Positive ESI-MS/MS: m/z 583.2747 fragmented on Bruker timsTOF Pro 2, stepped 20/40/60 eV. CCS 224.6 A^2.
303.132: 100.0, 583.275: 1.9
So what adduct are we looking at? [2M+Na]+. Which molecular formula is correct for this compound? C14H20N2O4. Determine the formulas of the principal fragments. 303.132 C14H20N2NaO4+.
